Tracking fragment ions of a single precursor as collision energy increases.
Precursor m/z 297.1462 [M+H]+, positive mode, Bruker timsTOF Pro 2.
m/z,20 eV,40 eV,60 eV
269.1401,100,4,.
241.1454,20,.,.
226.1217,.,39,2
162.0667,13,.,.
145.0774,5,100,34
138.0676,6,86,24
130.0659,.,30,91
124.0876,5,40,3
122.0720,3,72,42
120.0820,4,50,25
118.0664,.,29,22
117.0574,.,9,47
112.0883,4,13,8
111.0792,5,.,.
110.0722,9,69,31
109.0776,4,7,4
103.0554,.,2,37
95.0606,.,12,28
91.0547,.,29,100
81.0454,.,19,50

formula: C15H16N6O
smiles: Cc1cccc(-n2cc(C(=O)Nc3cc(C)nn3C)nn2)c1
